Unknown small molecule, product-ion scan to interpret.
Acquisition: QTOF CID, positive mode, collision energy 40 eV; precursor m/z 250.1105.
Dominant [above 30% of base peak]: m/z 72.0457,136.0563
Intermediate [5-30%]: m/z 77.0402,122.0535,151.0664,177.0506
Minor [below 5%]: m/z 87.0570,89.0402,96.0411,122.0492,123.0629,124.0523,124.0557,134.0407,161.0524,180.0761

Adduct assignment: [M+H]+
What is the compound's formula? C11H12FN5O
Q: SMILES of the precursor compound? Cc1cc(-c2nnn(CCC(N)=O)n2)ccc1F
